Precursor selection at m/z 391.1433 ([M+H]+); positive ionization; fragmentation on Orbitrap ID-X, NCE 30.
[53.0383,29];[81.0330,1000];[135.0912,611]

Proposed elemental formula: C18H22N4O4S. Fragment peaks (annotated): 135.0912 C8H11N2+, 81.0330 C5H5O+. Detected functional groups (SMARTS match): sulfonamide; furan; pyrazole. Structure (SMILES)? Cc1noc(C)c1S(=O)(=O)N(Cc1ccco1)Cc1nn(C)c2c1CCC2.
